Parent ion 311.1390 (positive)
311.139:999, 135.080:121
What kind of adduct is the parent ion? [M+H]+
Possible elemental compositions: C18H18N2O3 (-0.1 ppm), C10H20ClFN6O2 (-1.0 ppm), C13H21F3N2OS (-3.0 ppm), C12H19N6O2P (+3.3 ppm), C13H18F4N2O2 (+4.1 ppm); 20 CHNOPSFCl formulas within 5 ppm
Give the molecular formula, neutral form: C18H18N2O3
Which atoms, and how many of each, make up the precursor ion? C18H19N2O3+
Fragment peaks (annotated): 135.080 C9H11O+
Elucidated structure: COc1ccc(CCNC(=O)c2cc3nc(C)ccc3o2)cc1
Instrument: Orbitrap ID-X
CE: NCE 20%
